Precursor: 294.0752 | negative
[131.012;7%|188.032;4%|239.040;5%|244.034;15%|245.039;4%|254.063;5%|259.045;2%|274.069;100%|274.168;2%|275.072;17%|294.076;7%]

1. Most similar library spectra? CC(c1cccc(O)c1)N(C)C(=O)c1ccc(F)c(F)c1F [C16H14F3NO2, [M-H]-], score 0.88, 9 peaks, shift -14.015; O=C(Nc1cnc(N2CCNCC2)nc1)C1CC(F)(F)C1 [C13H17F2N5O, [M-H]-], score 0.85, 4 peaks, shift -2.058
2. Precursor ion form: [M-H]-
3. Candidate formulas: C15H12F3NO2 (+1.6 ppm), C8H15FN5O4P (-7.1 ppm), C9H17ClF3NO4 (+9.0 ppm), C10H19ClN3O3P (-9.4 ppm); 45 CHNOPSFCl formulas within 10 ppm
4. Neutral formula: C15H12F3NO2
5. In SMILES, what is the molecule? CN(Cc1cccc(O)c1)C(=O)c1ccc(F)c(F)c1F
6. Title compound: 2,3,4-trifluoro-N-[(3-hydroxyphenyl)methyl]-N-methylbenzamide
7. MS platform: Bruker timsTOF Pro 2
8. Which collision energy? 20 eV
9. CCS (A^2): 165.2
